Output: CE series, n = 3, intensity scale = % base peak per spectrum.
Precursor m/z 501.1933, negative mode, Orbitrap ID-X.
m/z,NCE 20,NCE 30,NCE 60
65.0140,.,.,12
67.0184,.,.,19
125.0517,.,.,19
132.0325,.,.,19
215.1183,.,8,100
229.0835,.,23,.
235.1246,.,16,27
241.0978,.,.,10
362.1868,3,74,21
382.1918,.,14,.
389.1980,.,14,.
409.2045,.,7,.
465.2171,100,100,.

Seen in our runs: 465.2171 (C23H26FN8O2-) tops the low-energy scan, 215.1183 (C13H15N2O-) tops the high-energy scan.
Ion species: [M+Cl]-. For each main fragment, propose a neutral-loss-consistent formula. 465.2171 C23H26FN8O2-; 229.0835 C10H9N6O-; 215.1183 C13H15N2O-; 125.0517 C6H6FN2-; 67.0184 C4H3O-. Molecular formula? C23H27FN8O2. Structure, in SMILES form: O=C(Nc1ccc(F)c(NC(=O)C2CCCCC2)c1)C1CCN(c2ccc3nnnn3n2)CC1.
